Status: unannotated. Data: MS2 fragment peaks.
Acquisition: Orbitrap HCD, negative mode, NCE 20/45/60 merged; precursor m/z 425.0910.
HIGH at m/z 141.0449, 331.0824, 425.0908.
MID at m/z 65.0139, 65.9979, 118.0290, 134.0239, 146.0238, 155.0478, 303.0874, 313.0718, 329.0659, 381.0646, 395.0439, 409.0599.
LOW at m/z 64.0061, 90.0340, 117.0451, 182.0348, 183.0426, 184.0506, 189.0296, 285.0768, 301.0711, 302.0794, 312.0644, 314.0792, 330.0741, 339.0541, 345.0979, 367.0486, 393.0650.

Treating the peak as [M-H]- leaves a neutral of 425.0910 + 1.0073 = 426.0983 Da.
137 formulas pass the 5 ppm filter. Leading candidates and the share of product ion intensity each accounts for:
C15H18F4N4O4S -0.5 ppm, 99%
C14H19N8O4PS -1.1 ppm, 100%
C20H18N4O5S -3.6 ppm, 100%
Parsimony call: C20H18N4O5S (-3.6 ppm, RDBE 14) beats C14H19N8O4PS, which covers the fragments equally but needs more heteroatom kinds.
MS2 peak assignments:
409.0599 C19H13N4O5S-, loss of CH4
331.0824 C18H11N4O3-, loss of C2H6O2S
329.0659 C18H9N4O3-, loss of C2H8O2S
313.0718 C18H9N4O2-, loss of C2H8O3S
303.0874 C17H11N4O2-, loss of C3H6O3S
Structure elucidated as COc1cccc(-c2nc3c(c(S(C)(=O)=O)nn3-c3ccccc3)c(=O)[nH]2)c1OC; its formula is C20H18N4O5S.
